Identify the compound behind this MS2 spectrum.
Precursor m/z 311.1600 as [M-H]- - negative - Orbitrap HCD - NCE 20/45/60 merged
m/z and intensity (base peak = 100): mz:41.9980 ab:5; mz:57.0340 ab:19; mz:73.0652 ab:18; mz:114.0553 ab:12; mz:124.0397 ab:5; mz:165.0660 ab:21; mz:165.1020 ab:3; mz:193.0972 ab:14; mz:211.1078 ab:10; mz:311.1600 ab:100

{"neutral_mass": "312.1685", "formula": "C15H24N2O5", "rdbe": "5", "smiles": "CC(C)(C)OC(=O)N1CCCC1C(=O)N1CCCC1C(=O)O", "name": "Boc-Pro-Pro-OH"}
